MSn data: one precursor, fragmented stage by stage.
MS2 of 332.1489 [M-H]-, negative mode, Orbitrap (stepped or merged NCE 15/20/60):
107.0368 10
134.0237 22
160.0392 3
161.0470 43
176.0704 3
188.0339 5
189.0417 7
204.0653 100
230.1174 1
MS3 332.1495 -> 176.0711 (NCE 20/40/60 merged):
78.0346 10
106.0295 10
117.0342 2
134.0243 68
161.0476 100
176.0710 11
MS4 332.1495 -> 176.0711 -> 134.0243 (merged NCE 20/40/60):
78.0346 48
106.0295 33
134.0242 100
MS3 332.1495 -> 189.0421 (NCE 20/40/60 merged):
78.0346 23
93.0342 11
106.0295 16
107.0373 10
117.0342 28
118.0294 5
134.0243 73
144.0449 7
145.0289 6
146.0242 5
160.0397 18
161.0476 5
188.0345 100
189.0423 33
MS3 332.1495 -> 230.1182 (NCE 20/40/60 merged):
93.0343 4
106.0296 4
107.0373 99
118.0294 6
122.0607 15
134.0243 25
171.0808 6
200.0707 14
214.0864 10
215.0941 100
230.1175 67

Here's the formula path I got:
C18H22NO5- -(C8H12O3)-> C10H10NO2- -(C3H6)-> C7H4NO2-
C18H22NO5- -(C8H15O2)-> C10H7NO3-
C18H22NO5- -(C4H6O3)-> C14H16NO2-
Question: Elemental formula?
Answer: C18H23NO5
Question: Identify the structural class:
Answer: Anilides
Question: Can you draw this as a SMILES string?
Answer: COc1ccc(NC(=O)C2CC(=O)OC23CCOC(C)(C)C3)cc1
